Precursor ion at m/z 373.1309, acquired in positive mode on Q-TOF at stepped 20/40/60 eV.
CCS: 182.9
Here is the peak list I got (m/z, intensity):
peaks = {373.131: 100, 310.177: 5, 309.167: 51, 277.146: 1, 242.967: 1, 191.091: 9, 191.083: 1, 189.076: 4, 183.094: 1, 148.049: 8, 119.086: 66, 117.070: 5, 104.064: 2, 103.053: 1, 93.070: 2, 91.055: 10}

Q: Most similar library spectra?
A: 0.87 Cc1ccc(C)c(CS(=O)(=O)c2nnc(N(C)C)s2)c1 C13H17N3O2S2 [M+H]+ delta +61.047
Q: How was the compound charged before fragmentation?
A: [M+Na]+
Q: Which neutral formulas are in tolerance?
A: C17H28Cl2O3 (+0.4 ppm), C24H18N2O (-0.7 ppm), C16H22N4O3S (+1.2 ppm), C14H24F5O2P (-4.9 ppm); 72 CHNOPSFCl formulas within 10 ppm
Q: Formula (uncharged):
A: C16H22N4O3S
Q: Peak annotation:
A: 191.091 C7H12N4NaO+; 189.076 C7H10N4NaO+; 148.049 C5H7N3NaO+; 119.086 C9H11+; 117.070 C9H9+; 91.055 C7H7+
Q: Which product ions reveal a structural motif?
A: 91.055 = benzyl/tropylium
Q: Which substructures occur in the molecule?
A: methoxy; sulfonamide; benzene ring; pyrrolidine
Q: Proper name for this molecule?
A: 4-[(3S,4S)-1-[(2,6-dimethylphenyl)methanesulfonyl]-4-methoxypyrrolidin-3-yl]-1H-1,2,3-triazole
Q: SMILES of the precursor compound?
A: COC1CN(S(=O)(=O)Cc2c(C)cccc2C)CC1c1c[nH]nn1
